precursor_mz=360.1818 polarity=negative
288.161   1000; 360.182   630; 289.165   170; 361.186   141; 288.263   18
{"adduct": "[M-H]-", "neutral_mass": "361.1889", "candidate_formulas": "C20H27NO5 (+0.4 ppm), C11H29F2N7S2 (-0.9 ppm), C21H31NS2 (-2.0 ppm), C21H23N5O (-3.3 ppm), C16H23N7O3 (+7.9 ppm); 45 CHNOPSFCl formulas within 10 ppm", "formula": "C20H27NO5", "fragments": "288.161 C17H22NO3-", "smiles": "O=C(O)CCN(C(=O)c1cccc(OC2CCCC2)c1)C1CCOCC1", "instrument": "Bruker timsTOF Pro 2", "collision_energy": "20 eV", "ccs": "191.8"}
